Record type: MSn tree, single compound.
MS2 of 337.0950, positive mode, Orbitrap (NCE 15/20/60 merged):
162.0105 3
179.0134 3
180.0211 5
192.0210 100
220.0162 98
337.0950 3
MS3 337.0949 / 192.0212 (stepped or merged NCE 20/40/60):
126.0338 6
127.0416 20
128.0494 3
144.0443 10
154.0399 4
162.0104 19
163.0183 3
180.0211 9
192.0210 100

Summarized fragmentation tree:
C16H18ClN2O4+, minus C6H11NO3 gives C10H7ClNO+
Question: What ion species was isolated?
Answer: [M+H]+
Question: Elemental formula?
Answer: C16H17ClN2O4
Question: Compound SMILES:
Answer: O=C(O)CCCCNC(=O)COc1ccc(Cl)c2cccnc12
